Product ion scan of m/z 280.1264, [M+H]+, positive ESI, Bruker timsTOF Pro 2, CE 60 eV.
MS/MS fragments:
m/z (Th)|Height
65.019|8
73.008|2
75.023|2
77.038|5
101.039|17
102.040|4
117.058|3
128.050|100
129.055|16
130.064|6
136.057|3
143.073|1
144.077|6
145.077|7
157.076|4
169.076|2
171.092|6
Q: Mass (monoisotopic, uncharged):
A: 279.1183
Q: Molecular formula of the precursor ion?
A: C14H16F2N3O+
Q: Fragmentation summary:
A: 171.092 C11H11N2+; 130.064 C9H8N+; 128.050 C9H6N+; 77.038 C6H5+; 65.019 C2H3F2+
Q: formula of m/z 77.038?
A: C6H5+
Q: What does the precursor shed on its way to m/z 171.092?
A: C3H5F2NO
Q: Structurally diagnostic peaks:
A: 77.038 = phenyl
Q: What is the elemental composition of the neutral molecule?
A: C14H15F2N3O
Q: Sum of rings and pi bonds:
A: 8
Q: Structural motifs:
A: amide, aniline nitrogen, benzene ring, pyridine
Q: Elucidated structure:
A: CC(F)(F)C(=O)NCCNc1ccc2ccccc2n1
